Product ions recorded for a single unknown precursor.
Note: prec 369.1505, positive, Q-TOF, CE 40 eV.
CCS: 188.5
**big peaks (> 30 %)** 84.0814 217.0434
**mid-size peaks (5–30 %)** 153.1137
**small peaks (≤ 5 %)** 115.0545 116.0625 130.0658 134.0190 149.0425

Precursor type [M+H]+; M(neutral) = 369.1505 - 1.0073 = 368.1432 Da.
94 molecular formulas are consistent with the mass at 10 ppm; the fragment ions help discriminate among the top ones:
C15H21FN6O2S +0.4 ppm, 100%
C16H25N4O2PS -1.0 ppm, 100%
C14H20N6O6 -3.3 ppm, 100%
C18H20N6OS +3.5 ppm, 100%
Fragment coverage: C18H20N6OS equals C14H20N6O6. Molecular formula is C18H20N6OS (+3.5 ppm, RDBE 12).
Working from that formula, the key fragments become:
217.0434 C11H9N2OS+, loss of C7H12N4
153.1137 C7H13N4+, loss of C11H8N2OS
84.0814 C5H10N+, loss of C13H11N5OS; tetrahydropyridinium (piperidine type)
Formula C18H20N6OS - structure Cc1ccccc1-c1cnc(NC(=O)N2CCCC(n3ccnn3)C2)s1.
